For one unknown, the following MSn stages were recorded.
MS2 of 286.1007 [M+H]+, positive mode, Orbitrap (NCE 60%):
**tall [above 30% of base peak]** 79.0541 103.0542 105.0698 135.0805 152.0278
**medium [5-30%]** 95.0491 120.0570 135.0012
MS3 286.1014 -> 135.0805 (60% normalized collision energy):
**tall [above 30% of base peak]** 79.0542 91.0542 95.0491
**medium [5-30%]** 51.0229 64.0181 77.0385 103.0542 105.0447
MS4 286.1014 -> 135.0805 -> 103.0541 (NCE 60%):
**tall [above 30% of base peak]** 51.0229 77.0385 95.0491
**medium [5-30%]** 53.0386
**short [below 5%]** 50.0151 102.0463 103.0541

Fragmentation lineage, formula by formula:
C15H16N3OS+ -(C6H5N3S)-> C9H11O+ -(CH4O)-> C8H7+
Question: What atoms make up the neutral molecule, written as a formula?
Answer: C15H15N3OS
Question: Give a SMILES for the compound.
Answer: COc1ccc(C(C)Nc2ncnc3sccc23)cc1
